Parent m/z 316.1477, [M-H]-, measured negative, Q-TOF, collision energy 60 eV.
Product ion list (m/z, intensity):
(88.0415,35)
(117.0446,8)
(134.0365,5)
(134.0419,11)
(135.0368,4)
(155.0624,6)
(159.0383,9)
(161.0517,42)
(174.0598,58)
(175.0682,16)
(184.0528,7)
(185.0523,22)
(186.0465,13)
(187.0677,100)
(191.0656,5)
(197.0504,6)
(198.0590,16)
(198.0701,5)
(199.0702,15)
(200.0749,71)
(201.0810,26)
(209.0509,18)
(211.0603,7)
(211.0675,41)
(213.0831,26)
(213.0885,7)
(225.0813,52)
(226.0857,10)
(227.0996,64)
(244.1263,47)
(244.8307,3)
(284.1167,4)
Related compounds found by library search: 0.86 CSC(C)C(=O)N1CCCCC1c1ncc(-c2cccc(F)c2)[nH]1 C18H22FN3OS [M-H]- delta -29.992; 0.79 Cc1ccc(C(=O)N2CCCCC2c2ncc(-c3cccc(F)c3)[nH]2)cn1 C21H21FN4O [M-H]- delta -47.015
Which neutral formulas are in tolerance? C19H24ClNO (+1.1 ppm), C10H20FN9S (+1.1 ppm), C17H20FN3O2 (+3.2 ppm); 31 CHNOPSFCl formulas within 10 ppm
Formula: C17H20FN3O2
Annotate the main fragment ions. 244.1263 C14H15FN3-; 227.0996 C14H12FN2-; 200.0749 C12H9FN2-; 187.0677 C11H8FN2-; 174.0598 C10H7FN2-
Name: 1-{2-[4-(3-fluorophenyl)-1H-imidazol-2-yl]piperidin-1-yl}-2-methoxyethan-1-one
Please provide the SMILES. COCC(=O)N1CCCCC1c1nc(-c2cccc(F)c2)c[nH]1
